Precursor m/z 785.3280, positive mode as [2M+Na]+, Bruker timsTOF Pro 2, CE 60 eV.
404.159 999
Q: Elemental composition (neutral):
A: C21H23N3O4
Q: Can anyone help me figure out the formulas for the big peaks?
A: 404.159 C21H23N3NaO4+
